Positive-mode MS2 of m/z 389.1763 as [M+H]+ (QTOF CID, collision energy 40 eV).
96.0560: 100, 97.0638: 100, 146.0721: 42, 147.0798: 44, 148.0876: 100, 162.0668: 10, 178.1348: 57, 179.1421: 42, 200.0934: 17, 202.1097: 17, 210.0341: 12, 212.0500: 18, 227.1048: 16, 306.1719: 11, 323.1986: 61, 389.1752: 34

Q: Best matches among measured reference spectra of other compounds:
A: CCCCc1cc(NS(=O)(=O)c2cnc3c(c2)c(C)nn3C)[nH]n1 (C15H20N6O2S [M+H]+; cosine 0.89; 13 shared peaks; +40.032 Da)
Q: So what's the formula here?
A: C18H24N6O2S
Q: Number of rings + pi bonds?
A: 10
Q: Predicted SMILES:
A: Cc1nn(C)c2ncc(S(=O)(=O)Nc3cc(CC4CCCCC4)n[nH]3)cc12
Q: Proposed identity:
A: N-[3-(cyclohexylmethyl)-1H-pyrazol-5-yl]-1,3-dimethyl-1H-pyrazolo[3,4-b]pyridine-5-sulfonamide
